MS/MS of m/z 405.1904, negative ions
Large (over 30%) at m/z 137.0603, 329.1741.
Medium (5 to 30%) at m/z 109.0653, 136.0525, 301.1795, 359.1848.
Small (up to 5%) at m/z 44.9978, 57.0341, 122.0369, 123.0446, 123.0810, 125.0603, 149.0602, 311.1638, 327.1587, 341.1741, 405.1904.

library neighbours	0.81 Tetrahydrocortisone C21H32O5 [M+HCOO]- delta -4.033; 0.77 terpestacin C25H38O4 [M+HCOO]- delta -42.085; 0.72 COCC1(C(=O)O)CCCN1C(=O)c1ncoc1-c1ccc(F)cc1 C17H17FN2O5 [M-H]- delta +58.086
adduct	[M+HCOO]-
formula	C21H28O5
class	Steroids and steroid derivatives / Hydroxysteroids
np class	Terpenoids / Steroids / Pregnane steroids
name	cortisone
smiles	CC12CCC(=O)C=C1CCC1C2C(=O)CC2(C)C1CCC2(O)C(=O)CO
reported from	Homo sapiens
instrument	Orbitrap ID-X
collision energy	stepped or merged NCE 15/20/60
